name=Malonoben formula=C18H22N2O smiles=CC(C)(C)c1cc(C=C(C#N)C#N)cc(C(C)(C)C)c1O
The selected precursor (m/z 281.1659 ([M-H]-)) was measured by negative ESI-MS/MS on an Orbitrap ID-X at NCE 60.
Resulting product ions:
249.103=4, 250.110=3 [C16H14N2O-], 251.118=12 [C16H15N2O-], 265.133=100 [C17H17N2O-], 266.141=3 [C17H18N2O-], 281.165=6 [C18H21N2O-]
